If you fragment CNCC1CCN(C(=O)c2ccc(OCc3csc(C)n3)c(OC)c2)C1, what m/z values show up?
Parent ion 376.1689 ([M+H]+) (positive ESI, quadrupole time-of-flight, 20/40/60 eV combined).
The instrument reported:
INTENSE [>30%]: 376.1705	262.0542	112.0226. MODERATE [5-30%]: 70.9963. FAINT [<5%]: 247.0303	234.0589	226.1382	219.0358	163.0422	151.0399	141.1027.
